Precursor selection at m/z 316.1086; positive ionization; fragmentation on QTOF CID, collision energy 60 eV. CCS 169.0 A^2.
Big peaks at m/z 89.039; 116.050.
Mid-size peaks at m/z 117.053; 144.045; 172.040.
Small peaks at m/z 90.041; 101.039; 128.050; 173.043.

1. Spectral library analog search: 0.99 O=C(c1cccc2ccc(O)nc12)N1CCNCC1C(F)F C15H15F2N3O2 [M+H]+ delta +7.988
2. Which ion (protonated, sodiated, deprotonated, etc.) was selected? [M+H]+
3. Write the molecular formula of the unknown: C19H13N3O2
4. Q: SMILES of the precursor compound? O=C(Nc1cccc2cccnc12)c1cccc2ccc(O)nc12
5. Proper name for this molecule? 2-hydroxy-N-(quinolin-8-yl)quinoline-8-carboxamide
